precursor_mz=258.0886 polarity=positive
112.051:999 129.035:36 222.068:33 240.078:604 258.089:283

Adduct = [M+H]+
Candidate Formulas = C10H12FN3O4 (+0.5 ppm), C7H17Cl2N5O (+1.2 ppm), C10H18ClF2NS (-1.3 ppm), C8H14F3N3OS (+1.4 ppm), C6H17ClN5O2P (+1.9 ppm); 10 CHNOPSFCl formulas within 5 ppm
Formula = C10H12FN3O4
Fragments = 240.078 C10H11FN3O3+, 129.035 C6H6FO2+, 112.051 C4H6N3O+
Neutral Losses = H2O (water) to 240.078
Class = Nucleoside and nucleotide analogues / Cyclopentyl nucleosides
Groups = alcohol; pyrimidine
Smiles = Nc1ccn(C2C(F)=C(CO)C(O)C2O)c(=O)n1
Instrument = Orbitrap ID-X
Collision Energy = NCE 15
